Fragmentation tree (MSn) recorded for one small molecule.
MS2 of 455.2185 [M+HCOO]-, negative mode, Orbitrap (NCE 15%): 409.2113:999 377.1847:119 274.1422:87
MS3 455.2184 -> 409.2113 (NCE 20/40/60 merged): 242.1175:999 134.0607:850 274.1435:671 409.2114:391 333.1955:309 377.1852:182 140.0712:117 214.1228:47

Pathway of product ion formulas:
C25H31N2O6- -(CH2O2)-> C24H29N2O4-
FORMULA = C24H30N2O4
SMILES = COC(=O)C(CC(C)C)NC(=O)C(Cc1ccccc1)NC(=O)c1ccc(C)cc1
